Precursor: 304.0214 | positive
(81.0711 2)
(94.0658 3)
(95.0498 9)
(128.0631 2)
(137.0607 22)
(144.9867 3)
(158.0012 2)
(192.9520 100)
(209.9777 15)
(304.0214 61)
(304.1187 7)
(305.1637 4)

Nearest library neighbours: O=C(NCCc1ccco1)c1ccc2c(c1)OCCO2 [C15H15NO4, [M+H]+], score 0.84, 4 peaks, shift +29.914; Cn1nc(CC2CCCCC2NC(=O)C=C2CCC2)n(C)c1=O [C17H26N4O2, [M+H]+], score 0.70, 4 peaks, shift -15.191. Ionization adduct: [M+H-H2O]+. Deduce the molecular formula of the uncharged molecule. C12H13ClFNO4S. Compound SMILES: O=C(O)C1CCC(NS(=O)(=O)c2ccc(Cl)cc2F)C1. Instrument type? Bruker timsTOF Pro 2. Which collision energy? 20 eV. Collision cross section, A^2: 164.7.
